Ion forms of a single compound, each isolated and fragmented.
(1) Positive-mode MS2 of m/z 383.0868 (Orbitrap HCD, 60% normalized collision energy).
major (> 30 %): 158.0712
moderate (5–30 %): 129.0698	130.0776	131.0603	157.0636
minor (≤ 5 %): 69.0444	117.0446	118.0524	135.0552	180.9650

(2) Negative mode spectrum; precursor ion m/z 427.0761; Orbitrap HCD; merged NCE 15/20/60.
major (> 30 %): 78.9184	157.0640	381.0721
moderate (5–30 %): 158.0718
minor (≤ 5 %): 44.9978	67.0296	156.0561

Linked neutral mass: 382.0795 from 383.0868 as [M+H]+, 382.0779 from 427.0761 as [M+HCOO]-
FORMULA: C19H19BrN4
FRAGMENTS: from the [M+H]+ precursor, 158.0712 C9H8N3+; 157.0636 C9H7N3+; 131.0603 C8H7N2+; 130.0776 C10H10+; 129.0698 C10H9+
SMILES: Brc1cccc(C2(CNC(c3cccnc3)c3ncc[nH]3)CC2)c1
